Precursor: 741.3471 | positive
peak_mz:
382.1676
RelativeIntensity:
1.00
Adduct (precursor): [2M+Na]+
Molecular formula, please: C18H25N5OS
Major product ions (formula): 382.1676 C18H25N5NaOS+
Which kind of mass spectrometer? Bruker timsTOF Pro 2
Collision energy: 20 eV
Collision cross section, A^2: 254.9
